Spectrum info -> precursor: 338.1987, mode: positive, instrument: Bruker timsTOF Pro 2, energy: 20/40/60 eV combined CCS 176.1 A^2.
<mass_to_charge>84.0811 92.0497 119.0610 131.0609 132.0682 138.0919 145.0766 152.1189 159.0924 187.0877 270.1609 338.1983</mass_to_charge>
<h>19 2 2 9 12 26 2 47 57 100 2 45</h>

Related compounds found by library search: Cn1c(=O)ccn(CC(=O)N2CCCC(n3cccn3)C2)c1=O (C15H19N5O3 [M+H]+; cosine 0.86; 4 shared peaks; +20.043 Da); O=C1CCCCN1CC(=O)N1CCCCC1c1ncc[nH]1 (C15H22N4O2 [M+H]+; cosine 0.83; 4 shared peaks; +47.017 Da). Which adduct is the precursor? [M+H]+. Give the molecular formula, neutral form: C19H23N5O. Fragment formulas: 187.0877 C11H11N2O+; 159.0924 C10H11N2+; 152.1189 C8H14N3+; 138.0919 C8H12NO+; 84.0811 C5H10N+. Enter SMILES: [nH]1c(CCCC(=O)N2CCCC2Cn2cccn2)nc2ccccc12.
